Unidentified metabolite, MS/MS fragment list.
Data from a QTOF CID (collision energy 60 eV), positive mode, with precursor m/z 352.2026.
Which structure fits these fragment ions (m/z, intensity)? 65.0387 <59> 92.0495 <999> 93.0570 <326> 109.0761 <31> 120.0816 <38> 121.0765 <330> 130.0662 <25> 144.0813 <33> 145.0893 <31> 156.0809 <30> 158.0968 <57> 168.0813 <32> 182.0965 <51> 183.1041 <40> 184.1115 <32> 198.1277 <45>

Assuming [M+H]+, subtracting the adduct gives 352.2026 - 1.0073 = 351.1953 Da for the neutral.
Elemental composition C21H25N3O2 (+1.8 ppm, RDBE 11), picked from 33 formulas within 10 ppm.
Sub-formulas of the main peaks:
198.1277 C14H16N+, loss of C7H10N2O2
183.1041 C13H13N+, loss of C8H13N2O2
182.0965 C13H12N+, loss of C8H14N2O2
158.0968 C11H12N+, loss of C10H14N2O2
121.0765 C7H9N2+, loss of C14H17NO2
93.0570 C6H7N+, loss of C15H19N2O2
92.0495 C6H6N+, loss of C15H20N2O2
Matched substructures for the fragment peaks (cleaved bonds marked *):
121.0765 *CN(*)Cc1ccccn1
93.0570 *Cc1ccccn1
92.0495 *Cc1ccccn1
Note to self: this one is Cc1cccc(C(C)C)c1NC(=O)C1CC(=O)N(Cc2ccccn2)C1, C21H25N3O2.
